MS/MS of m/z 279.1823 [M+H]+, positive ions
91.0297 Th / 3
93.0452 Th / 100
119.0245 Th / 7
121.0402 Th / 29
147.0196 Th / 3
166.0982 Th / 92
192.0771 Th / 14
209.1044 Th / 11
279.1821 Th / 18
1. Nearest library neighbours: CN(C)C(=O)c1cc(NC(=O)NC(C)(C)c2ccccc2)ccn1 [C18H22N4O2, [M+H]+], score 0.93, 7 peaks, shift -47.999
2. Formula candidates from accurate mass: C14H22N4O2 (+2.7 ppm), C13H27ClN2O2 (-3.9 ppm), C9H23ClN8 (+5.8 ppm), C13H26O6 (+7.5 ppm); 8 CHNOPSFCl formulas within 10 ppm
3. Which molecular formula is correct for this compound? C14H22N4O2
4. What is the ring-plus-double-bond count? 6
5. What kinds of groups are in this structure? amide, urea, pyridine
6. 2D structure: CCC(CC)NC(=O)Nc1cccc(C(=O)N(C)C)n1
7. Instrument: Bruker timsTOF Pro 2
8. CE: stepped 20/40/60 eV
9. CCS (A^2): 172.6
